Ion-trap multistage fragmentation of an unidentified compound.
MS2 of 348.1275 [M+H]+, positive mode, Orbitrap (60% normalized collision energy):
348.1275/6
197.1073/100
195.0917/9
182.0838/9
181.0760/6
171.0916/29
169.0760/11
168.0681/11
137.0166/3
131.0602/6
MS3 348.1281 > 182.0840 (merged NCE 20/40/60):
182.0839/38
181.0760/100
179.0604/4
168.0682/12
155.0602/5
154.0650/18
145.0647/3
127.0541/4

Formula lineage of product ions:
C19H18N5S+ -(C7H8N3S)-> C12H10N2+
FORMULA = C19H17N5S
SMILES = c1cnc2nc(C3CCN(c4nc5cnccc5s4)CC3)ccc2c1
